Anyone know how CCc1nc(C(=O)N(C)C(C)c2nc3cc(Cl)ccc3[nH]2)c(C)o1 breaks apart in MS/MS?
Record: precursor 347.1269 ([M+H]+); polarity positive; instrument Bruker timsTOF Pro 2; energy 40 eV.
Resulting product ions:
179.037 100 C9H8ClN2+
138.055 8 C7H8NO2+
126.011 5
144.069 5 C9H8N2+
143.061 2 C9H7N2+
